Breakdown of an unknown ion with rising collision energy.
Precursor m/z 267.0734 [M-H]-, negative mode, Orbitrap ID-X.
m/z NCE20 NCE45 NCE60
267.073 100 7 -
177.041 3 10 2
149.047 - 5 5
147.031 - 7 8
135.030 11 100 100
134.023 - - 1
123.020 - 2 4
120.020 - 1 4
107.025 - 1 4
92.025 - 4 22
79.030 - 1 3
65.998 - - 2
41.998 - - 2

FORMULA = C10H12N4O5
CLASS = Nucleosides, nucleotides, and analogues / Pyrazolo3,4-dpyrimidine glycosides
SMILES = OCC1OC(n2ncc3c(O)ncnc32)C(O)C1O
